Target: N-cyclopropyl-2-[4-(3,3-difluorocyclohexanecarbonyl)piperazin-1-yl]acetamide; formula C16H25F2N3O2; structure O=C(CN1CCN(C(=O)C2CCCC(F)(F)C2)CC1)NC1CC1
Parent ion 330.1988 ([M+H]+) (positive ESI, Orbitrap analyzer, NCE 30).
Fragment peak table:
330.198 75 C16H26F2N3O2+
310.193 80 C16H25FN3O2+
245.146 860 C12H19F2N2O+
225.140 136
184.144 574 C9H18N3O+
149.071 48 C8H9N2O+
103.123 57
99.091 999 C5H11N2+
99.060 60 C6H8F+
86.096 94 C5H12N+
